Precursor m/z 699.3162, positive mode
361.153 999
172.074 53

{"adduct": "[2M+Na]+", "formula": "C20H22N2O3", "fragments": "361.153 C20H22N2NaO3+, 172.074 C9H11NNaO+", "groups": "alcohol; urea; benzene ring", "smiles": "CC(NC(=O)NC1c2ccccc2CC1O)C1COc2ccccc21", "name": "1-[1-(2,3-dihydro-1-benzofuran-3-yl)ethyl]-3-[(1R,2S)-2-hydroxy-2,3-dihydro-1H-inden-1-yl]urea", "instrument": "Bruker timsTOF Pro 2", "collision_energy": "40 eV", "ccs": "256.8"}
